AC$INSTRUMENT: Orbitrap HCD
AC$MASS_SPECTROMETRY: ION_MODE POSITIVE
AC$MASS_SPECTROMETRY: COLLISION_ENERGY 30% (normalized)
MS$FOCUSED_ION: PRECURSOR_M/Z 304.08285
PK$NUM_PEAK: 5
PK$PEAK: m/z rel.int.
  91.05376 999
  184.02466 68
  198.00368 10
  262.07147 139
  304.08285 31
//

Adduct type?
[M+H]+
Formulas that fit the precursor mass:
C16H17NOS2 (+1.4 ppm), C8H19ClN3O5P (+1.6 ppm), C13H13ClF3N3 (+1.9 ppm), C10H14ClF4N3O (-1.9 ppm); 24 CHNOPSFCl formulas within 5 ppm
Assigned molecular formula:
C16H17NOS2
Q: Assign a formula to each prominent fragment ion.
262.07147 C14H16NS2+; 184.02466 C8H10NS2+; 91.05376 C7H7+
Structure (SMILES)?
CSc1cc(C)n(Cc2ccccc2)c(=S)c1C(C)=O
